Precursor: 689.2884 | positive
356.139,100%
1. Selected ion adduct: [2M+Na]+
2. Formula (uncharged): C17H20FN3O3
3. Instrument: Bruker timsTOF Pro 2
4. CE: 20 eV
5. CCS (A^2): 249.3
